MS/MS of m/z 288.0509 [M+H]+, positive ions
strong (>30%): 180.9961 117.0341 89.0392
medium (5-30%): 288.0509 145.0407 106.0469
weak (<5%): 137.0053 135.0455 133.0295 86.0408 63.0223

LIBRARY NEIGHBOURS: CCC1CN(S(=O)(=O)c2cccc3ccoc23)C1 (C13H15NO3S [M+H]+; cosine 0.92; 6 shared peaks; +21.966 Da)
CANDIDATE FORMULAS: C9H12F3NO4S (-1.0 ppm), C12H11F2NO3S (+3.0 ppm), C10H13F4NS2 (+3.7 ppm), C10H8F3N5S (-5.7 ppm), C7H12ClF2N5OS (+6.0 ppm); 43 CHNOPSFCl formulas within 10 ppm
FORMULA: C12H11F2NO3S
SMILES: c1ccc2ccoc2c1S(=O)(=O)N1CC(F)C(F)C1
INSTRUMENT: Bruker timsTOF Pro 2
COLLISION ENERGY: 20/40/60 eV combined
CCS: 153.5
